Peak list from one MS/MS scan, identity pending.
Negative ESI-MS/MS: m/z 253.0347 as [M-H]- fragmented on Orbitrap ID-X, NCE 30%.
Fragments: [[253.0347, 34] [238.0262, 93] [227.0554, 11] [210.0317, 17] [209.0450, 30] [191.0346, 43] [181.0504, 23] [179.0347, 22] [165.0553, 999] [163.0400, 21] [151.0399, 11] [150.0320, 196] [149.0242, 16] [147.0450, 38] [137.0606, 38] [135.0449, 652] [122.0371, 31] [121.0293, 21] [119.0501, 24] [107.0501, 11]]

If [M-H]- is correct, the neutral compound is 253.0347 + 1.0073 = 254.0420 Da.
5 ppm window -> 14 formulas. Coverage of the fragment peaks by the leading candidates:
C9H12F2O4S -1.8 ppm, 90%
C11H10O7 -2.7 ppm, 95%
C12H11FO3S +2.7 ppm, 90%
C10H13F3S2 +3.5 ppm, 54%
C8H10F3N2O2P -4.8 ppm, 34%
Looks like C11H10O7 is the answer: fragments fit, -2.7 ppm, RDBE 7.
Main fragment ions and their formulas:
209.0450 C10H9O5-, loss of carbon dioxide (CO2)
191.0346 C10H7O4-, loss of CH2O3
165.0553 C9H9O3-, loss of C2O4
150.0320 C8H6O3-, loss of C3H3O4
147.0450 C9H7O2-, loss of C2H2O5
137.0606 C8H9O2-, loss of C3O5
135.0449 C8H7O2-, loss of C3H2O5
122.0371 C7H6O2-, loss of C4H3O5
Fragment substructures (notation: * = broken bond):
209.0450 *c1c(O)c(C)c(OC)c2c1C(O)OC2=O
The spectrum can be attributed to (+/-)-strobide B, C11H10O7, COc1c(C)c(O)c(C(=O)O)c2c1C(=O)OC2O.
How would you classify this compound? Benzoic acids and derivatives
